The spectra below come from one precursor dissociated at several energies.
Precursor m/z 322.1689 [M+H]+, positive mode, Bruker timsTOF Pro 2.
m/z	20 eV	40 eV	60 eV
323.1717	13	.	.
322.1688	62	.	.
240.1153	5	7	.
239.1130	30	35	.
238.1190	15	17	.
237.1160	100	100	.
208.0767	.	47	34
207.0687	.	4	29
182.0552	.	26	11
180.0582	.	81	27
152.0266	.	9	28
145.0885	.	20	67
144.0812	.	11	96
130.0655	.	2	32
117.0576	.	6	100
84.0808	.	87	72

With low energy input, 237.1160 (C13H18ClN2+) is the prominent product ion; with high energy input, 117.0576 (C8H7N+) is.
Q: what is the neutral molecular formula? C17H24ClN3O
Record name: 2-[4-(5-chloro-2-methylphenyl)piperazin-1-yl]-N-cyclopropylpropanamide
Any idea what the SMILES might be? C1CC1NC(=O)C(C)N1CCN(c2cc(Cl)ccc2C)CC1
